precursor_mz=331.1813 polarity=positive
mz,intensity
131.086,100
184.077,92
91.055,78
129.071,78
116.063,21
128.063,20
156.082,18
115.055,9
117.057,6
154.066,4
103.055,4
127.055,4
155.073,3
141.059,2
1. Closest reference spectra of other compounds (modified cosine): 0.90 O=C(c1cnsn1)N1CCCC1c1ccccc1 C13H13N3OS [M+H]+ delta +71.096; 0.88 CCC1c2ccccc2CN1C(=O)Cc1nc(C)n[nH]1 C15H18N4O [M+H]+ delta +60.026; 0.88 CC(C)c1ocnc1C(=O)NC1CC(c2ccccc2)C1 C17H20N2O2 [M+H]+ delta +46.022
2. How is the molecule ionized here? [M+H]+
3. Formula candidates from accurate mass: C22H22N2O (+2.5 ppm), C11H24F2N4O5 (+7.7 ppm), C14H29F2O4P (-9.5 ppm); 36 CHNOPSFCl formulas within 10 ppm
4. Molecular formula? C22H22N2O
5. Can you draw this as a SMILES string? O=C(c1cc2c(C3CC3)cccc2[nH]1)N1CC(Cc2ccccc2)C1
6. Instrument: Bruker timsTOF Pro 2
7. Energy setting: 40 eV
8. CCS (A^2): 272.8
